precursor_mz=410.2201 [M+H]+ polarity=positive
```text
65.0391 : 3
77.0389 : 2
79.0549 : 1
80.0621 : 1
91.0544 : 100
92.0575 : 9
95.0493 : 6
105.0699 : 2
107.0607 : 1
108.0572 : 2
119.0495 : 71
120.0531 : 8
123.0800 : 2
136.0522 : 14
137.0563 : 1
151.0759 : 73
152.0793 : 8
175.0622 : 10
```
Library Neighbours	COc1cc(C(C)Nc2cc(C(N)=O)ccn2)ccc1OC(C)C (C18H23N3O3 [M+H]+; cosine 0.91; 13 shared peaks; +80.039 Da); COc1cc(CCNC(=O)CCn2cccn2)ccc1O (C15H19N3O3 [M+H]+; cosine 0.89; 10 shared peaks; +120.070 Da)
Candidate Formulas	C13H32N9O2PS (-2.2 ppm), C22H27N5O3 (+3.5 ppm), C16H29F6N3O2 (-8.7 ppm); 66 CHNOPSFCl formulas within 10 ppm
Formula	C22H27N5O3
Diagnostic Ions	91.0544 = benzyl/tropylium, 77.0389 = phenyl
Smiles	COc1cc(C(C)NC(=O)c2nc3nc(C)cc(C)n3n2)ccc1OC1CCCC1
Instrument	Bruker timsTOF Pro 2
Collision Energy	60 eV
Ccs	216.2
